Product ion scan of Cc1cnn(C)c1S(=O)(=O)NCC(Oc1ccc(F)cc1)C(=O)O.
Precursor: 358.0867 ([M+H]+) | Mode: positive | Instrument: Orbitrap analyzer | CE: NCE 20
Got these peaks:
**S (30-100%)** 97.076 / 137.040 / 358.086 / 159.022
**M (5-30%)** 153.058 / 176.049 / 154.067 / 149.107
